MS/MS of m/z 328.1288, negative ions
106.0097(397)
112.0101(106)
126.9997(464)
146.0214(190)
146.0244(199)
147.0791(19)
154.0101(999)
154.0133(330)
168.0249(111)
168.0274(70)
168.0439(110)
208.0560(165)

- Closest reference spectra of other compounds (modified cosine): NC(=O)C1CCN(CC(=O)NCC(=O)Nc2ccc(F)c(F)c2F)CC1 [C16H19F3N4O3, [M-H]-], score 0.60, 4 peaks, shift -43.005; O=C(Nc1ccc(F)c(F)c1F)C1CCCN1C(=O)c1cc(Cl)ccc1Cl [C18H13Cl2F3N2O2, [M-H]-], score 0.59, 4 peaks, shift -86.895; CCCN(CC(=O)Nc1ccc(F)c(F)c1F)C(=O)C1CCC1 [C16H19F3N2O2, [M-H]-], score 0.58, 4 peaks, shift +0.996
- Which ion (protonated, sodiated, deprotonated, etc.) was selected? [M-H]-
- Candidate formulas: C14H23ClF3NO2 (-2.6 ppm), C15H18F3N3O2 (+2.9 ppm), C8H15F4N9O (+7.6 ppm), C12H19N5O6 (+7.7 ppm), C15H24ClN3OS (+9.8 ppm); 48 CHNOPSFCl formulas within 10 ppm
- Formula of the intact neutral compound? C15H18F3N3O2
- Detected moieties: amide; urea; benzene ring; piperidine; aryl fluoride
- Structure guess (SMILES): C(=O)(Nc1cc(F)c(F)cc1F)C1CCN(C(=O)N(C)C)CC1
- Putative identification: N1,N1-dimethyl-N4-(2,4,5-trifluorophenyl)piperidine-1,4-dicarboxamide
- Instrument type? Bruker timsTOF Pro 2
- Energy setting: 60 eV
- Collision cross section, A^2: 177.7
